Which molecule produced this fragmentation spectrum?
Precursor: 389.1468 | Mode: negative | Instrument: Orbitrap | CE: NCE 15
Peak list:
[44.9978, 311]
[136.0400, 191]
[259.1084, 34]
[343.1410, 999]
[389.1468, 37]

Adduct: [M+HCOO]-
Formula: C17H20N4O4
Smiles: o1nc(C)nc1C1(NC(=O)Nc2ccc3c(c2)OCO3)CCCCC1
